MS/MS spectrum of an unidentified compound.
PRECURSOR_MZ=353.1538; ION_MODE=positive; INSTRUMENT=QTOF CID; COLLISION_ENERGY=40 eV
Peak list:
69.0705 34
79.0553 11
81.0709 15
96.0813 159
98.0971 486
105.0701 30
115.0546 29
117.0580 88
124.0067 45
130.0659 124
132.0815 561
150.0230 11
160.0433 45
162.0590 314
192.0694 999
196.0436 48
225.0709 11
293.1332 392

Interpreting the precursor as [M+H]+ gives M = 353.1538 - 1.0073, i.e. 352.1465 Da.
Exam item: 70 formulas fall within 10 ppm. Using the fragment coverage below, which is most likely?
C16H22FN4O2P +0.2 ppm, 88%
C18H20N6S -1.4 ppm, 74%
C17H24N2O4S +2.4 ppm, 99%
C18H17FN6O +4.9 ppm, 87%
Fragment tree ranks C17H24N2O4S first (+2.4 ppm, RDBE 7).
The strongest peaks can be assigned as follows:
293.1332 C15H21N2O2S+, loss of C2H4O2
192.0694 C7H14NO3S+, loss of C10H11NO
162.0590 C6H12NO2S+, loss of C11H13NO2
132.0815 C9H10N+, loss of C8H15NO4S
98.0971 C6H12N+, loss of C11H13NO4S
Rough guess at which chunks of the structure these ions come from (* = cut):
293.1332 *C1(C)CCCN(S(=O)(=O)N2CCc3ccccc3C2)C1
192.0694 *C(=O)C1(C)CCCN(S(*)(=O)=O)C1
162.0590 *C1(C)CCCN(S(*)(=O)=O)C1
132.0815 *N1CCc2ccccc2C1
Everything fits COC(=O)C1(C)CCCN(S(=O)(=O)N2CCc3ccccc3C2)C1, a C17H24N2O4S molecule.
